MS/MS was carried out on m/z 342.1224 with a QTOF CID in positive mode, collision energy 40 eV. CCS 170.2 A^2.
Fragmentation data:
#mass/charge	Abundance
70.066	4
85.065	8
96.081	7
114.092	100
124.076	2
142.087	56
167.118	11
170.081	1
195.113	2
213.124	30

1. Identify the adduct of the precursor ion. [M+H]+
2. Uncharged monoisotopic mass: 341.1142
3. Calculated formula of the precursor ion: C15H21ClN3O4+
4. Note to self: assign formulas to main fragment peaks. 213.124 C10H17N2O3+, 167.118 C9H15N2O+, 142.087 C7H12NO2+, 114.092 C6H12NO+, 85.065 C5H9O+
5. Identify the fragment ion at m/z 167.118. C9H15N2O+
6. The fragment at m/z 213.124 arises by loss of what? C5H4ClNO
7. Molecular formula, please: C15H20ClN3O4
8. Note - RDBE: 7
9. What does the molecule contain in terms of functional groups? amide; lactam; alcohol; pyridine; aryl chloride
10. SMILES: O=C(CN1CCCCC(O)C1=O)NCCOc1ccc(Cl)cn1
11. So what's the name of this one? N-{2-[(5-chloropyridin-2-yl)oxy]ethyl}-2-(3-hydroxy-2-oxoazepan-1-yl)acetamide
